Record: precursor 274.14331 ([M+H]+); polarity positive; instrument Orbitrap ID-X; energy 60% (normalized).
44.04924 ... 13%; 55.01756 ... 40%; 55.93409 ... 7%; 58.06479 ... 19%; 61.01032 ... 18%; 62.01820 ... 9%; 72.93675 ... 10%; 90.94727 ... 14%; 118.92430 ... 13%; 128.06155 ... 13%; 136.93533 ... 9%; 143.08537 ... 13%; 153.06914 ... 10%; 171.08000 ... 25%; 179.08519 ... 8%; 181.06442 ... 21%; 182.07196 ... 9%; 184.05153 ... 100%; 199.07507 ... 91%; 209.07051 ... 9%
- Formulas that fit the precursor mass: C16H19NO3 (-1.7 ppm), C7H21FN5O3P (-2.1 ppm), C10H20N5O2P (+2.1 ppm); 9 CHNOPSFCl formulas within 5 ppm
- Give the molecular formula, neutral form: C16H19NO3
- For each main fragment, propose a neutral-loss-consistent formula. 199.07507 C13H11O2+, 184.05153 C12H8O2+, 181.06442 C13H9O+, 171.08000 C12H11O+, 128.06155 C10H8+, 58.06479 C3H8N+, 55.01756 C3H3O+, 44.04924 C2H6N+
- Compound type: Alkaloids and derivatives > Amaryllidaceae alkaloids
- How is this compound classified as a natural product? Alkaloids / Tyrosine alkaloids
- Groups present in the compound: phenol; alcohol; tertiary amine; benzene ring
- Output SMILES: CN1CCC23C=CC(O)CC2Oc2c(O)ccc(c23)C1
- What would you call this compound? Sanguinine
